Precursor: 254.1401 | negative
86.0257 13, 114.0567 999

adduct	[M-H]-
formula	C13H21NO4
smiles	O=C(O)C1CCCN1C(=O)CCC1CCCOC1
instrument	Bruker timsTOF Pro 2
collision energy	40 eV
ccs	163.1
